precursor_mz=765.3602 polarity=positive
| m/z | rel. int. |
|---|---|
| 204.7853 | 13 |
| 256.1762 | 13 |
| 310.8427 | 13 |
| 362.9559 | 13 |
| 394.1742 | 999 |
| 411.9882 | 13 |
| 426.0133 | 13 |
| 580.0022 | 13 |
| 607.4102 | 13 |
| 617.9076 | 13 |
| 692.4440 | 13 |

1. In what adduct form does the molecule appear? [2M+Na]+
2. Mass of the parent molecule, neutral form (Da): 371.1845
3. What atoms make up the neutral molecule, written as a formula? C20H25N3O4
4. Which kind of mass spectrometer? Bruker timsTOF Pro 2
5. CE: 40 eV
6. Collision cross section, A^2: 286.5
